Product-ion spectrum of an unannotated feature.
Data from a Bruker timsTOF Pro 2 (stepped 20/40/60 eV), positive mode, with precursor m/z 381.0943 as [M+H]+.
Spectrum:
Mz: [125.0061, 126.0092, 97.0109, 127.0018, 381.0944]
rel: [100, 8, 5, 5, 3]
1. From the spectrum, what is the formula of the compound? C17H20N2O4S2
2. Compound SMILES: N1(S(=O)(=O)c2ccc(OC)cc2)CCN(C(=O)c2sccc2C)CC1
